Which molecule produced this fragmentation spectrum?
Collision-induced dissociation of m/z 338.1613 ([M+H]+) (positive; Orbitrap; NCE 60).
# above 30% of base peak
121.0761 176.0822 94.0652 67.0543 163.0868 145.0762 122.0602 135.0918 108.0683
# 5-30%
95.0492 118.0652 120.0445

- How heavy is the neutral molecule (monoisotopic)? 337.1539
- Give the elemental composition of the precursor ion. C18H20N5O2+
- For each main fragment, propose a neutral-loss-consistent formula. 176.0822 C9H10N3O+; 163.0868 C9H11N2O+; 145.0762 C9H9N2+; 135.0918 C8H11N2+; 121.0761 C7H9N2+; 118.0652 C8H8N+; 95.0492 C6H7O+; 67.0543 C5H7+
- Fragment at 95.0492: C6H7O+
- What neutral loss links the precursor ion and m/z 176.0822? C9H10N2O
- Predicted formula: C18H19N5O2
- What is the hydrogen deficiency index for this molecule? 12
- Does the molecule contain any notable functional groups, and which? ester, benzene ring, pyrimidine
- Predicted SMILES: Cc1ncc(C(=O)Oc2ccc(-c3ncn(C)n3)cc2)c(C(C)C)n1
